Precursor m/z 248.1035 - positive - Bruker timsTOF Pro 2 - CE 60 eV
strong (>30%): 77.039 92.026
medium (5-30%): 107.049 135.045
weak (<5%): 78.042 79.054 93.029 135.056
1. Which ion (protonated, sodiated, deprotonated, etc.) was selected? [M+H]+
2. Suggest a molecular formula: C12H13N3O3
3. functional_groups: amide, methoxy, benzene ring
4. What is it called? N-(4-ethyl-1,2,5-oxadiazol-3-yl)-4-methoxybenzamide
5. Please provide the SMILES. c1(CC)nonc1NC(=O)c1ccc(OC)cc1
